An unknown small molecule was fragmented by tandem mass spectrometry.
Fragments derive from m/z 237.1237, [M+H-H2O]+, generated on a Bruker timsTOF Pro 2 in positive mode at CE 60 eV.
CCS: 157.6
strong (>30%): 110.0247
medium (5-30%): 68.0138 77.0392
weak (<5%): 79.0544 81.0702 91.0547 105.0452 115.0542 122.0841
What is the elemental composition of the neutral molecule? C12H18N2O4. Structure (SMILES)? Cc1ocnc1C(=O)NCC(CC(C)C)C(=O)O.
